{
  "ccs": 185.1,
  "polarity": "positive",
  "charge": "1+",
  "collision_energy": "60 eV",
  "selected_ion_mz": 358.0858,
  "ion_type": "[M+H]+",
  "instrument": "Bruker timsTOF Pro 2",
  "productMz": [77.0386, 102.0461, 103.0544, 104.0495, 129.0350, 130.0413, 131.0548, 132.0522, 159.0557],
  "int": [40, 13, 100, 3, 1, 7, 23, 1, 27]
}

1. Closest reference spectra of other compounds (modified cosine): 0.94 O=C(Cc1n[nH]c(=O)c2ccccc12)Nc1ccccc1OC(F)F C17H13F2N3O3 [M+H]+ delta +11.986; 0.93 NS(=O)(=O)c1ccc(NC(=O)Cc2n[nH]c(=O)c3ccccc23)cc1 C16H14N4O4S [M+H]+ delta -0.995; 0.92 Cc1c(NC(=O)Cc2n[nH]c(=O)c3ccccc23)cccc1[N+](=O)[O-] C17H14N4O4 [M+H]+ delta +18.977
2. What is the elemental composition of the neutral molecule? C17H15N3O4S
3. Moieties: amide; sulfone; benzene ring
4. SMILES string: CS(=O)(=O)c1ccc(NC(=O)Cc2n[nH]c(=O)c3ccccc23)cc1
5. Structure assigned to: N-(4-methanesulfonylphenyl)-2-(4-oxo-3,4-dihydrophthalazin-1-yl)acetamide
